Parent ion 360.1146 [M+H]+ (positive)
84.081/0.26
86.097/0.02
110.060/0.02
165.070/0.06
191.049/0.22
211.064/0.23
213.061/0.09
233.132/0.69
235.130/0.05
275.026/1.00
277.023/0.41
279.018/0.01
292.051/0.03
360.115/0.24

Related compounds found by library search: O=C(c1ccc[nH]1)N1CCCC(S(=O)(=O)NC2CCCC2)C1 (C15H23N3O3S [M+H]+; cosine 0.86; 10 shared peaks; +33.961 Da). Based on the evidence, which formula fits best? C15H22ClN3O3S. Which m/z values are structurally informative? 84.081 = tetrahydropyridinium (piperidine type). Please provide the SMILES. O=C(c1cc(Cl)c[nH]1)N1CCCC(S(=O)(=O)NC2CCCC2)C1. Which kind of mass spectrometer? Bruker timsTOF Pro 2. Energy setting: 20 eV. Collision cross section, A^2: 183.4.
